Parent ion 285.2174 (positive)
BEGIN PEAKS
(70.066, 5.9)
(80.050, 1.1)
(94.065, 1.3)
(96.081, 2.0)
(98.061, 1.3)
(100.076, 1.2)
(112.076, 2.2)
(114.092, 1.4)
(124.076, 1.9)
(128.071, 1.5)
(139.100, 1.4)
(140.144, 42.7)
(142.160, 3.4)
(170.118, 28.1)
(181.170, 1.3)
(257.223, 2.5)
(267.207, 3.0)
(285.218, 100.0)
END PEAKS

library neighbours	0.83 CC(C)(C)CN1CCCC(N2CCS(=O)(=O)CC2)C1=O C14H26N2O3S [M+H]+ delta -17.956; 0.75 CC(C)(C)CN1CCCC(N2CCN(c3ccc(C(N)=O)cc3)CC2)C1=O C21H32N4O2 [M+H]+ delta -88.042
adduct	[M+H]+
candidate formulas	C15H28N2O3 (+0.5 ppm), C8H25FN8O2 (+5.9 ppm), C13H27F3N2O (+9.1 ppm), C15H28F4 (-9.1 ppm), C11H24N8O (+9.9 ppm); 6 CHNOPSFCl formulas within 10 ppm
formula	C15H28N2O3
neutral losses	H2O (water) to 267.207
smiles	CC(C)(C)CN1CCCC(N2CCOCC2CO)C1=O
instrument	Bruker timsTOF Pro 2
collision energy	stepped 20/40/60 eV
ccs	168.6
